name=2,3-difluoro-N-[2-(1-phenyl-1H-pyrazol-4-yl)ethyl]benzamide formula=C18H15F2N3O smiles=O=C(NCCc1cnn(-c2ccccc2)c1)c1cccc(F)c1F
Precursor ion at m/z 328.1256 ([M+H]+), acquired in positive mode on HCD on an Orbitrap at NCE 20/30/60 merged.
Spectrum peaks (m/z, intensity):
masses = [171.0918,328.1255,141.0146,95.0489,104.0492,144.0807,141.0259,130.0650,68.0493,156.0681,117.0697,155.0601]
heights = [1000,544,534,168,156,91,82,75,66,53,40,39]
